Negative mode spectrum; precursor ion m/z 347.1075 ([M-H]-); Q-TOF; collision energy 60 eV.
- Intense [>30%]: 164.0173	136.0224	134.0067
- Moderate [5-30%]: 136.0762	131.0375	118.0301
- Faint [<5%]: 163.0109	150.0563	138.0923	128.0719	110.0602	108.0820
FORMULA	C17H20N2O4S
SMILES	O=C(O)C1CCCCN1C(=O)CCN1C(=O)CSc2ccccc21
